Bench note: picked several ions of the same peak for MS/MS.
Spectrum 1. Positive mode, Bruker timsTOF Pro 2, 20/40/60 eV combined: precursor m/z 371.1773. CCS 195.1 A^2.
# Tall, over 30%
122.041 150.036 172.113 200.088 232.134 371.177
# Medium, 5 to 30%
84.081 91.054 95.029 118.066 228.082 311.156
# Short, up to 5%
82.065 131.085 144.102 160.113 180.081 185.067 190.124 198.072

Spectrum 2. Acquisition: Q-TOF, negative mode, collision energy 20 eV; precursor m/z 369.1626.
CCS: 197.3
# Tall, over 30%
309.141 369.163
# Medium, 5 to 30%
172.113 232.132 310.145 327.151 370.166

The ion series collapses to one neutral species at 370.1700 from 371.1773 as [M+H]+; 370.1699 from 369.1626 as [M-H]-.
Question: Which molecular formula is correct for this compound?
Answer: C21H23FN2O3
Question: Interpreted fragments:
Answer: from the [M+H]+ precursor, 311.156 C19H20FN2O+, 200.088 C13H11FN+, 150.036 C8H5FNO+, 122.041 C7H5FN+, 91.054 C7H7+
Question: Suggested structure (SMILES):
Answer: CC(=O)OC1CCN(C(C(=O)Nc2ccc(F)cc2)c2ccccc2)CC1
Question: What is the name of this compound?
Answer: 1-{[(4-fluorophenyl)carbamoyl](phenyl)methyl}piperidin-4-yl acetate
